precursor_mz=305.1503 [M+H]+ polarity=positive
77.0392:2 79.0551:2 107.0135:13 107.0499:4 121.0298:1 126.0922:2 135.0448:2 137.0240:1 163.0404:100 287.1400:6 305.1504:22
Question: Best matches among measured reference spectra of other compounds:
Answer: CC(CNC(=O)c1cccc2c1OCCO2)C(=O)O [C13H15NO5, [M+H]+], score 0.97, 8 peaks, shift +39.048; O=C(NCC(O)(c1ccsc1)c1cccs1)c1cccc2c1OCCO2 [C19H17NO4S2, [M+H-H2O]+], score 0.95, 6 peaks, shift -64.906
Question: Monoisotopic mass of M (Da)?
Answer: 304.1423
Question: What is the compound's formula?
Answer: C16H20N2O4
Question: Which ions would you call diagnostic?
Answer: 77.0392 = phenyl
Question: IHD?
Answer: 8
Question: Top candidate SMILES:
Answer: CN1CCC(CNC(=O)c2cccc3c2OCCO3)CC1=O
Question: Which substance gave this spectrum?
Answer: N-[(1-methyl-2-oxopiperidin-4-yl)methyl]-2,3-dihydro-1,4-benzodioxine-5-carboxamide
Question: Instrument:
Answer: Bruker timsTOF Pro 2
Question: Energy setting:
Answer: 20/40/60 eV combined
